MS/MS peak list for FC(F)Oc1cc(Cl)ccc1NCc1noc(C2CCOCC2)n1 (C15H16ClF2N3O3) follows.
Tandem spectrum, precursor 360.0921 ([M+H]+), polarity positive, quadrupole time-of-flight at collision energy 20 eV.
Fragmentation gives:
1) 360.092=4.4 <C15H17ClF2N3O3+>
2) 325.125=60.5 <C15H17F2N3O3+>
3) 324.116=2.4 <C15H16F2N3O3+>
4) 320.080=11.5 <C15H15ClN3O3+>
5) 304.110=15.7 <C15H15FN3O3+>
6) 292.086=14.7
7) 248.040=29.7 <C9H9ClF2N3O+>
8) 213.071=3.6
9) 212.064=5.8
10) 206.019=89.4 <C8H7ClF2NO+>
11) 192.058=7.6
12) 186.012=100.0
13) 180.033=6.0
14) 166.006=3.1
15) 85.066=3.2 <C5H9O+>
